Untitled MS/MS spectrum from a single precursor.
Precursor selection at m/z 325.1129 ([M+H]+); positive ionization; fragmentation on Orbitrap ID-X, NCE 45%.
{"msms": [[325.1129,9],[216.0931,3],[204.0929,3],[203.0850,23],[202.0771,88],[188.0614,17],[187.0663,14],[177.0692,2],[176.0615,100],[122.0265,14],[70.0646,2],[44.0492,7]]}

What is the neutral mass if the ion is [M+H]+? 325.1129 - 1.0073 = 324.1056 Da.
Taking C14H17FN4O2S from the 30 candidates at 5 ppm (0.0 ppm error, RDBE 8).
The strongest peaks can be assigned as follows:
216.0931 C12H11FN3+, loss of C2H7NO2S
202.0771 C11H9FN3+, loss of C3H9NO2S
188.0614 C10H7FN3+, loss of C4H11NO2S
187.0663 C11H8FN2+, loss of C3H10N2O2S
176.0615 C9H7FN3+, loss of C5H11NO2S
122.0265 C3H8NO2S+, loss of C11H10FN3
44.0492 C2H6N+, loss of C12H12FN3O2S
Substructures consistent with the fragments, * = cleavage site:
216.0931 *CC1CN(c2ncnc3cc(F)ccc23)C1
202.0771 *C1CN(c2ncnc3cc(F)ccc23)C1
188.0614 *CN(C*)c1ncnc2cc(F)ccc12
122.0265 *CN(C)S(C)(=O)=O
Taken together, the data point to CN(CC1CN(c2ncnc3cc(F)ccc23)C1)S(C)(=O)=O (C14H17FN4O2S).
